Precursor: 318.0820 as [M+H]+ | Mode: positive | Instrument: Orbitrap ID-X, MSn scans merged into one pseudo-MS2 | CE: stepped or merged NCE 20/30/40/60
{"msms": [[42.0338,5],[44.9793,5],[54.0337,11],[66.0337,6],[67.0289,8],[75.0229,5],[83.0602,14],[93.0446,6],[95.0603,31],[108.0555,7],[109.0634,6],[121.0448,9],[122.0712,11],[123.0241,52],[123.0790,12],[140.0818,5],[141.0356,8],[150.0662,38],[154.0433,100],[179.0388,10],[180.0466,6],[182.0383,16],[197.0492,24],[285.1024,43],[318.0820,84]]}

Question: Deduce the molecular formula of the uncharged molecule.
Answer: C14H12FN5OS
Question: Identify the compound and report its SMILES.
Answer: Fc1ccc(-c2nnc(CSc3nc(C)cc(N)n3)o2)cc1
